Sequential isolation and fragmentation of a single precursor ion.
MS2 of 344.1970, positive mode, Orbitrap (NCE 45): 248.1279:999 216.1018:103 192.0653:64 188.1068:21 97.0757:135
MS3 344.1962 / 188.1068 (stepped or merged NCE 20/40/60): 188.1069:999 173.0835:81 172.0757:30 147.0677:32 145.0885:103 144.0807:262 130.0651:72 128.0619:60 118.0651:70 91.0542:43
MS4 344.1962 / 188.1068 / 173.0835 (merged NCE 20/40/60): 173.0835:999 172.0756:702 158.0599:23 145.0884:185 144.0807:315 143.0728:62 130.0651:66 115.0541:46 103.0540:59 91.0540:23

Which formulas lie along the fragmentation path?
C19H26N3O3+, minus C7H12N2O2 gives C12H14NO+, minus CH3 gives C11H11NO+
ADDUCT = [M+H]+
FORMULA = C19H25N3O3
SMILES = COC(=O)C1=C(C)NC2=C(C(=O)CC(C)(C)C2)C1c1cnn(C)c1C
NAME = methyl 4-(1,5-dimethyl-1H-pyrazol-4-yl)-2,7,7-trimethyl-5-oxo-1,4,5,6,7,8-hexahydro-3-quinolinecarboxylate
